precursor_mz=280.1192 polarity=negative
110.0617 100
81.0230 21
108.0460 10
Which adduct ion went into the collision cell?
[M-H]-
Which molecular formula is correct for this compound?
C14H19NO5
Which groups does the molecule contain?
carboxylic acid; amide; furan
Assigned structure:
Cc1oc(CNC(=O)CCC2CCCO2)cc1C(=O)O
Instrument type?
Bruker timsTOF Pro 2
CE:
40 eV
Collision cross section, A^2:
168.7
